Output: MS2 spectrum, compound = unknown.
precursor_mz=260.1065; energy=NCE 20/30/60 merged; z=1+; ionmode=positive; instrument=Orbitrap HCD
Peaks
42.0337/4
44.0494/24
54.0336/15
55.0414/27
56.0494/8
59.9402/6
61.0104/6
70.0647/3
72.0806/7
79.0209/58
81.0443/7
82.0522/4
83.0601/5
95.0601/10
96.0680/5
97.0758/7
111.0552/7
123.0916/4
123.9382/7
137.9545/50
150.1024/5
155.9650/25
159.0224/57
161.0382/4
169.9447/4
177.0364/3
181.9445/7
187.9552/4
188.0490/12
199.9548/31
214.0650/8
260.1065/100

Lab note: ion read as [M+H]+, so M = 260.1065 - 1.0073 = 259.0992 Da.
We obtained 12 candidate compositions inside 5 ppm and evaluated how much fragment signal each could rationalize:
C8H11F2N7O -0.4 ppm, 53%
C10H17N3O3S +0.6 ppm, 68%
C11H10FN7 +4.1 ppm, 51%
With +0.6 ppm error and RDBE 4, C10H17N3O3S fits the fragments better than the alternatives.
My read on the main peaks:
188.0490 C6H10N3O2S+, loss of C4H8O
159.0224 C5H7N2O2S+, loss of C5H11NO
95.0601 C5H7N2+, loss of C5H11NO3S
56.0494 C3H6N+, loss of C7H12N2O3S
55.0414 C3H5N+, loss of C7H13N2O3S
54.0336 C3H4N+, loss of C7H14N2O3S
44.0494 C2H6N+, loss of C8H12N2O3S
Rough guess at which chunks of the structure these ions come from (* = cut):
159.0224 *S(=O)(=O)c1c(C)cnn1C
95.0601 *c1c(C)cnn1C
56.0494 *C1CN(*)C1
55.0414 *C1CN(*)C1
Spectrum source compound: CCOC1CN(S(=O)(=O)c2c(C)cnn2C)C1, C10H17N3O3S.
